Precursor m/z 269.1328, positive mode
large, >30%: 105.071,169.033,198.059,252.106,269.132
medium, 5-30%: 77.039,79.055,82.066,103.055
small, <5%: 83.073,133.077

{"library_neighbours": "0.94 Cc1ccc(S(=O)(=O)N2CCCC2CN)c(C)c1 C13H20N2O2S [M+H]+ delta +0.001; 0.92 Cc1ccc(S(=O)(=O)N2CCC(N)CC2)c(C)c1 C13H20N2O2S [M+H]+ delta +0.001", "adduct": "[M+H]+", "neutral_mass": "268.1245", "formula": "C13H20N2O2S", "name": "1-[1-(3,4-dimethylbenzenesulfonyl)pyrrolidin-3-yl]methanamine", "smiles": "Cc1ccc(S(=O)(=O)N2CCC(CN)C2)cc1C", "instrument": "Bruker timsTOF Pro 2", "collision_energy": "stepped 20/40/60 eV", "ccs": "165.8"}
